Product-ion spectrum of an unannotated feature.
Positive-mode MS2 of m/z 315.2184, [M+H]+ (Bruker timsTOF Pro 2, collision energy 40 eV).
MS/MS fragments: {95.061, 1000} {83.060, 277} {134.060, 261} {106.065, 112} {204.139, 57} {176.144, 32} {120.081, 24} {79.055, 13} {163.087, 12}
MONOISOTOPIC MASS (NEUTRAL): 314.2107. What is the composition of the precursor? C18H27N4O+. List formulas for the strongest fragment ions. 134.060 C8H8NO+; 95.061 C5H7N2+; 83.060 C4H7N2+. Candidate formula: C18H26N4O. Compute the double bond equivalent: 8. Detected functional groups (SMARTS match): amide, aniline nitrogen, benzene ring, pyrazole. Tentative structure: Cc1c(NC(C)C(C)C)cccc1C(=O)NCc1cnn(C)c1.
